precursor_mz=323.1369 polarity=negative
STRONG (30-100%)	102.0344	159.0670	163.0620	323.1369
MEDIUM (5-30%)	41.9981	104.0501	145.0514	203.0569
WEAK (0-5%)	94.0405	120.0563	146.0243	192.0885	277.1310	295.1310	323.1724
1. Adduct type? [M-H]-
2. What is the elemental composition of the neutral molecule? C15H16N8O
3. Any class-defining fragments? 41.9981 = cyanate
4. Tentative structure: O=C(Cn1nnc(-c2ccccc2)n1)NC1CCc2ncnn2C1
5. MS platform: Orbitrap ID-X
6. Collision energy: 20% (normalized)
